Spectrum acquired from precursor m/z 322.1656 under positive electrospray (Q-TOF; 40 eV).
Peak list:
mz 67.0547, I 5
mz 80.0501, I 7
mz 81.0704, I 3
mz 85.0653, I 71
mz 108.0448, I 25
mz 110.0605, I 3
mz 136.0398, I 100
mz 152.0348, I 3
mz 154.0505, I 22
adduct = [M+H]+
formula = C17H23NO5
fragments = 136.0398 C7H6NO2+, 108.0448 C6H6NO+, 85.0653 C5H9O+
smiles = CC(C)Oc1ccc(C(=O)O)cc1NC(=O)CC1CCCCO1
